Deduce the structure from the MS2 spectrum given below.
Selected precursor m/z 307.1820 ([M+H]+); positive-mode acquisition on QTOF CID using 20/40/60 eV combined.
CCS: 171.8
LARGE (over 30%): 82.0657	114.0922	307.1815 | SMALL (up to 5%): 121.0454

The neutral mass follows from [M+H]+ as 307.1820 - 1.0073 = 306.1747 Da.
formula_candidates=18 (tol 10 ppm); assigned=C17H23FN2O2; error=+1.2 ppm; rdbe=7
Identify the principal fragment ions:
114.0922 C6H12NO+, loss of C11H12FNO
82.0657 C5H8N+, loss of C12H16FNO2
Annotation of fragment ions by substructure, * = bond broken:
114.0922 *C1CC(OC)CN1C
82.0657 *C1CC(*)N(C)C1
Compound: COC1CC(C(=O)NCC2(c3ccc(F)cc3)CC2)N(C)C1; Formula: C17H23FN2O2
